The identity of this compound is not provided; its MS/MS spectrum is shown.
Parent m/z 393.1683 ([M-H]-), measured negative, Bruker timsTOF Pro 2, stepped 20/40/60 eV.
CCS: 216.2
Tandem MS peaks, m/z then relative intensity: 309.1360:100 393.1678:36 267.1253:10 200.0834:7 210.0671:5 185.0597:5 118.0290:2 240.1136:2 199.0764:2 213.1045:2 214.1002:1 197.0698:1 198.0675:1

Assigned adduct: [M-H]-. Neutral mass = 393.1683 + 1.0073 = 394.1756 Da.
Q: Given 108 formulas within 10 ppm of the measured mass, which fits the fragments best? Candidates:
C20H22N6O3 +0.6 ppm, 100%
C20H30N2O2S2 +1.8 ppm, 100%
C15H23ClN10O +2.8 ppm, 100%
C14H23N10O2P +3.2 ppm, 100%
Fragment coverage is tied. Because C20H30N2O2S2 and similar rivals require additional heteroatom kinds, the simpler C20H22N6O3 is chosen (+0.6 ppm; RDBE 13).
Candidate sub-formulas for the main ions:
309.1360 C17H17N4O2-, loss of C3H4N2O
267.1253 C15H15N4O-, loss of C5H6N2O2
210.0671 C12H8N3O-, loss of C8H13N3O2
200.0834 C11H10N3O-, loss of C9H11N3O2
Fragment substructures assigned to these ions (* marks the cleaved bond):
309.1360 *C1(NC(C)=O)CCN(c2ccnc(-c3ccc(OC)cc3)n2)C1
267.1253 *NC1(*)CCN(c2ccnc(-c3ccc(OC)cc3)n2)C1
200.0834 *N(*)c1ccnc(-c2ccc(OC)cc2)n1
Final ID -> c1cc(OC)ccc1-c1nccc(N2CCC(NC(C)=O)(c3nc(C)no3)C2)n1 | C20H22N6O3
